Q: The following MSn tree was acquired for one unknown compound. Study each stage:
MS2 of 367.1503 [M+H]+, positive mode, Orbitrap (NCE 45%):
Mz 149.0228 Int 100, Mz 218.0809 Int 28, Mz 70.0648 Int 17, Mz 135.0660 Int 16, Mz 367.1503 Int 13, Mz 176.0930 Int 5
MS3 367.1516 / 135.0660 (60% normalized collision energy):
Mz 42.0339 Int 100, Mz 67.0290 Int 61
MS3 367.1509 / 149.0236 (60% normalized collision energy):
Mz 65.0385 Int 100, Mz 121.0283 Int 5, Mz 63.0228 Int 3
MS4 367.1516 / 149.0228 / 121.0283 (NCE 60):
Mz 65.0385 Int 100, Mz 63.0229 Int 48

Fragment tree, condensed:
C18H19N6O3+, minus C12H12N2O3 gives C6H7N4+
C18H19N6O3+, minus C10H14N6 gives C8H5O3+, minus CO gives C7H5O2+
Formula: C18H18N6O3
Smiles: O=C(c1ccc2c(c1)OCO2)N1CCN(c2ccc3nnc(C)n3n2)CC1
